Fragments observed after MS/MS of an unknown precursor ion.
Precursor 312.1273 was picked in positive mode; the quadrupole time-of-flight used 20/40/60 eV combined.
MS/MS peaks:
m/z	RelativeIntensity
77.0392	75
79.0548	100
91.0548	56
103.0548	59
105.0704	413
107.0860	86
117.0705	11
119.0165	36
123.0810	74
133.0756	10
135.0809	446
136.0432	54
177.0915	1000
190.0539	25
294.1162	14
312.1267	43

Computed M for [M+H]+: 312.1273 - 1.0073 = 311.1200
Neutral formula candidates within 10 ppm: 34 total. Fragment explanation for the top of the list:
C14H19FN3O2P +0.4 ppm, 98%
C13H15F2N5O2 +2.1 ppm, 99%
C15H21NO4S +2.9 ppm, 100%
Equal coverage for C15H21NO4S and C13H15F2N5O2 in the MS/MS; the formula we report is C15H21NO4S (+2.9 ppm, RDBE 6).
Peak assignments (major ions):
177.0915 C11H13O2+, loss of C4H9NO2S
135.0809 C9H11O+, loss of C6H11NO3S
123.0810 C8H11O+, loss of C7H11NO3S
107.0860 C8H11+, loss of C7H11NO4S
105.0704 C8H9+, loss of C7H13NO4S
103.0548 C8H7+, loss of C7H15NO4S
91.0548 C7H7+, loss of C8H15NO4S
79.0548 C6H7+, loss of C9H15NO4S
77.0392 C6H5+, loss of C9H17NO4S; phenyl
Bond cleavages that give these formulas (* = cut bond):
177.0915 *C(=O)CCOc1ccc(C)c(C)c1
135.0809 *COc1ccc(C)c(C)c1
123.0810 *Oc1ccc(C)c(C)c1
107.0860 *c1ccc(C)c(C)c1
The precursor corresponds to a C15H21NO4S species with structure Cc1ccc(OCCC(=O)NC2CCS(=O)(=O)C2)cc1C.
